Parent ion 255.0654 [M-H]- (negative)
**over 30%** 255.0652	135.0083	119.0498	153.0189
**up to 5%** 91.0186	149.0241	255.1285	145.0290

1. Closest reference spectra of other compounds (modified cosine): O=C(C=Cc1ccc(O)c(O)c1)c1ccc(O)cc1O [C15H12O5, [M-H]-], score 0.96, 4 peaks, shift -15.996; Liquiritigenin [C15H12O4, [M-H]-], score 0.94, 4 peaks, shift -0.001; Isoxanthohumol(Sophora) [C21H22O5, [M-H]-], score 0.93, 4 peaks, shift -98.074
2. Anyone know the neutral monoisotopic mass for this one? 256.0736
3. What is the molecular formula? C15H12O4
4. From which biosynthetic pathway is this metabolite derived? Shikimates and Phenylpropanoids / Flavonoids
5. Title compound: isoliquiritigenin
6. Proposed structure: O=C(C=Cc1ccc(O)cc1)c1ccc(O)cc1O
7. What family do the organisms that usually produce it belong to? Fabaceae
8. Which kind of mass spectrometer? Orbitrap ID-X
9. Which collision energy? NCE 20
